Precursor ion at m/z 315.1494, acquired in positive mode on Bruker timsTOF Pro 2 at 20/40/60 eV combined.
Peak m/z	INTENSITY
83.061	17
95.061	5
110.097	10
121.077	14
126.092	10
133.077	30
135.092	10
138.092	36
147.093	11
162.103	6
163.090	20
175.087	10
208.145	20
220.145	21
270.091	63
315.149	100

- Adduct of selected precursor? [M+H]+
- What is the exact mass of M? 314.1413
- Looking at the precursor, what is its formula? C13H23N4O3S+
- Fragmentation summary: 270.091 C11H16N3O3S+; 220.145 C12H18N3O+; 208.145 C11H18N3O+; 163.090 C6H15N2OS+; 138.092 C8H12NO+; 133.077 C8H9N2+; 121.077 C7H9N2+; 83.061 C4H7N2+
- Assign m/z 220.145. C12H18N3O+
- List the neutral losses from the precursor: C2H7N (dimethylamine or ethylamine) to 270.091
- Which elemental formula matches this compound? C13H22N4O3S
- What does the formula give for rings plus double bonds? 5
- Predicted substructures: lactam; sulfonamide; imidazole
- Compound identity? N-{[(2S,3R)-1-ethyl-2-(1-methyl-1H-imidazol-2-yl)-6-oxopiperidin-3-yl]methyl}methanesulfonamide
- 2D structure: CCN1C(=O)CCC(CNS(C)(=O)=O)C1c1nccn1C
